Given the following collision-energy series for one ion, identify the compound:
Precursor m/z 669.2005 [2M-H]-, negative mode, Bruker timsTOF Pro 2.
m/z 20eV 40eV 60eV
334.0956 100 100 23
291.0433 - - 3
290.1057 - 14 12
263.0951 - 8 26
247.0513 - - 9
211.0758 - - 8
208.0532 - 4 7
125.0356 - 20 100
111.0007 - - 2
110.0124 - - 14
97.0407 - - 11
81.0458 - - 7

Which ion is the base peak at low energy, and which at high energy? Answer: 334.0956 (C16H17ClN3O3-) and 125.0356 (C5H5N2O2-), respectively.
Can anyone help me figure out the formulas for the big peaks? 334.0956 C16H17ClN3O3-; 290.1057 C15H17ClN3O-; 125.0356 C5H5N2O2-; 97.0407 C4H5N2O-
Which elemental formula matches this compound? C16H18ClN3O3
Report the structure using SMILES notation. c1(Cl)ccc(C(NC(=O)c2cc(C(=O)O)nn2C)C(C)C)cc1
